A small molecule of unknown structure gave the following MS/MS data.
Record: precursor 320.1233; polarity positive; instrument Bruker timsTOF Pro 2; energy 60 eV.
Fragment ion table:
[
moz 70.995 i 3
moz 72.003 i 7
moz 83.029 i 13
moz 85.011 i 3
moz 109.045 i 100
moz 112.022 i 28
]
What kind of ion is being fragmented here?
[M+H]+
Formula:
C16H18FN3OS
Assigned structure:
Cc1csc(CNC(=O)N(Cc2ccccc2F)C2CC2)n1
Compound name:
1-cyclopropyl-1-[(2-fluorophenyl)methyl]-3-[(4-methyl-1,3-thiazol-2-yl)methyl]urea
